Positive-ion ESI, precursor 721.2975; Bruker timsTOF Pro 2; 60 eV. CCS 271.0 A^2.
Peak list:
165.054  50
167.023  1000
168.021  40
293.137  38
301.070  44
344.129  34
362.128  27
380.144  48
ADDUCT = [2M+Na]+
FORMULA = C19H19N5O2
SMILES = CCOc1ccc2c(c1)CN(C(=O)c1ccccc1-n1cnnn1)CC2
